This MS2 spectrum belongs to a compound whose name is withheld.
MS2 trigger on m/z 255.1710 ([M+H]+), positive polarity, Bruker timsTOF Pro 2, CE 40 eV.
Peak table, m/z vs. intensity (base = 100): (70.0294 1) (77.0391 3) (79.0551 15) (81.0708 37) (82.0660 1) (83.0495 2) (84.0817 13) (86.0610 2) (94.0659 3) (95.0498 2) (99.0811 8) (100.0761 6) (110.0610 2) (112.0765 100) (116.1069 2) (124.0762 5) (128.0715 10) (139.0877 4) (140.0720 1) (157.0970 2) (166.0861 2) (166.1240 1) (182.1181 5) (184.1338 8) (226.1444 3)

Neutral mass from [M+H]+: 255.1710 - 1.0073 = 254.1637 Da.
Within 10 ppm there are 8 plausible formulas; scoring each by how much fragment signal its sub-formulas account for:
C10H23FN2O4 -1.8 ppm, 10%
C13H22N2O3 +2.7 ppm, 100%
C11H24F2N2S +3.5 ppm, 7%
C7H23N6O2P +6.7 ppm, 22%
C11H19FN6 -7.1 ppm, 30%
Flag: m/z 112.0765 has no C11H19FN6-derived formula; C13H22N2O3 gives C6H10NO+.
Result: C13H22N2O3 explains the most MS/MS signal at +2.7 ppm, RDBE 4.
Fragment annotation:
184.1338 C10H18NO2+, loss of C3H5NO
128.0715 C6H10NO2+, loss of C7H13NO
124.0762 C7H10NO+, loss of C6H13NO2
112.0765 C6H10NO+, loss of C7H13NO2
100.0761 C5H10NO+, loss of C8H13NO2
99.0811 C6H11O+, loss of C7H12N2O2
84.0817 C5H10N+, loss of C8H13NO3; tetrahydropyridinium (piperidine type)
81.0708 C6H9+, loss of C7H14N2O3
79.0551 C6H7+, loss of C7H16N2O3
Give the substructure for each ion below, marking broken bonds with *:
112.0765 *C1(C)CCC(=O)NC1
99.0811 *C1CCCOCC1
Final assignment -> 3-methyl-N-(oxepan-4-yl)-6-oxopiperidine-3-carboxamide, C13H22N2O3, CC1(C(=O)NC2CCCOCC2)CCC(=O)NC1
Exact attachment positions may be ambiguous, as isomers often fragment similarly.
